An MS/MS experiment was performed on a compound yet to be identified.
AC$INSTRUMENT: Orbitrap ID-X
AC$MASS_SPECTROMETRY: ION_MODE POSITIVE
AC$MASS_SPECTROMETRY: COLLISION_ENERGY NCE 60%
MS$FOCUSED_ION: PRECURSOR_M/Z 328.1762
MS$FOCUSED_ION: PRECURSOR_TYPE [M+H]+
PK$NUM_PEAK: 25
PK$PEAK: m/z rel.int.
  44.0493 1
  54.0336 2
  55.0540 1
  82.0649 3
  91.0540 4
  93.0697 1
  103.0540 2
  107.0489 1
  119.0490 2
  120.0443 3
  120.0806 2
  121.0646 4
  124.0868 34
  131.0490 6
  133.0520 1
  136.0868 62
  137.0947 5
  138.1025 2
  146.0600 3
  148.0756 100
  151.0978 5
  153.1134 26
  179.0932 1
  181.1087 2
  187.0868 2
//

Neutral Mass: 327.1695
Diagnostic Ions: 91.0540 = benzyl/tropylium
Formula: C17H21N5O2
Smiles: O=C(NCc1nnc2n1CCCC2)C1NCCOc2ccccc21
